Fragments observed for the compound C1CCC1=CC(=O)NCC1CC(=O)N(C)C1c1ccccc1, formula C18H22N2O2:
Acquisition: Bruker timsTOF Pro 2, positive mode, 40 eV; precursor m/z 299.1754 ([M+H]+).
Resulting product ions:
- {95.049, 100} (C6H7O+)
- {176.107, 32} (C11H14NO+)
- {67.018, 30} (C4H3O+)
- {91.054, 23} (C7H7+)
- {117.070, 6} (C9H9+)
- {131.086, 5} (C10H11+)
- {67.054, 3} (C5H7+)
- {174.091, 3} (C11H12NO+)
Ion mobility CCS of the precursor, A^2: 174.1
